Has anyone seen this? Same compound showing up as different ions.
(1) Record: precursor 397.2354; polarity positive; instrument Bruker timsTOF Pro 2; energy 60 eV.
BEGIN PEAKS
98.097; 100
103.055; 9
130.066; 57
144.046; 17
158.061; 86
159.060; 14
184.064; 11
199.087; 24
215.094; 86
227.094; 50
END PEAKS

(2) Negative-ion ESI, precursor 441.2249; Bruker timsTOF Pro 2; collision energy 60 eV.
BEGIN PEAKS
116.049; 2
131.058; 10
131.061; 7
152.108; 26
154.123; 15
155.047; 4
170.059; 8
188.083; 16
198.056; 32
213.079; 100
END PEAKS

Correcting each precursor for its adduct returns 396.2281 from 397.2354 as [M+H]+, 396.2267 from 441.2249 as [M+HCOO]-.
Provide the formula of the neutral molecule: C21H28N6O2
Determine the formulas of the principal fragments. from the [M+HCOO]- precursor, 213.079 C11H9N4O-, 154.123 C9H16NO-, 152.108 C9H14NO-
Inferred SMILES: CCNC(=O)C1(NCc2nnc3n(C)c(=O)c4cc(C)ccc4n23)CCCCC1
